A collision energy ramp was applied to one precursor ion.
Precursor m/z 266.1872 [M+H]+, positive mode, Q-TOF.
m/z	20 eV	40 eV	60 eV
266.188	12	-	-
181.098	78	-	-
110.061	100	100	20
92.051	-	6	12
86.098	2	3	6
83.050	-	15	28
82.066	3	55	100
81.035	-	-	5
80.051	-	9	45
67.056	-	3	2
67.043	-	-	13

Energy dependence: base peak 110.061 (C6H8NO+) at low CE -> 82.066 (C5H8N+) at high CE.
What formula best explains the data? C14H23N3O2. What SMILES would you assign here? CCNC(=O)NCC(c1ccco1)N1CCCCC1.
